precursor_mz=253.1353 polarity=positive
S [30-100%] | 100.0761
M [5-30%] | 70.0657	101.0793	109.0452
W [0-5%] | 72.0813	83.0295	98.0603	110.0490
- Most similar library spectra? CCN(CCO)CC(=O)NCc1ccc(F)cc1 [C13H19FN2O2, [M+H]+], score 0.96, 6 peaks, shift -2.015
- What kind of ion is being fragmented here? [M+H]+
- Identify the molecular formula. C13H17FN2O2
- Which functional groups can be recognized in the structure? amide; tertiary amine; benzene ring; morpholine; aryl fluoride
- What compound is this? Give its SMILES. O=C(CN1CCOCC1)NCc1ccc(F)cc1
- Library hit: N-[(4-fluorophenyl)methyl]-2-(morpholin-4-yl)acetamide
- Instrument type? Bruker timsTOF Pro 2
- Which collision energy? 40 eV
- Collision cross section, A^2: 161.4
